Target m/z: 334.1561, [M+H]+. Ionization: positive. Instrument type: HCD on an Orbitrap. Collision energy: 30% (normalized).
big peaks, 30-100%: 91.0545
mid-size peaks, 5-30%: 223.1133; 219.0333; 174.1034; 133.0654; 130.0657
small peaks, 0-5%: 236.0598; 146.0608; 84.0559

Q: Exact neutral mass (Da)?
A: 333.1477
Q: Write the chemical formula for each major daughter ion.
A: 174.1034 C10H12N3+, 133.0654 C9H9O+, 91.0545 C7H7+
Q: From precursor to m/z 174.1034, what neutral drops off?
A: C10H8O2
Q: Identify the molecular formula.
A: C20H19N3O2
Q: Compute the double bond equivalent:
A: 13
Q: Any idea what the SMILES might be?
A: O=C(Nc1cnn(Cc2ccccc2)c1)C1CCOc2ccccc21
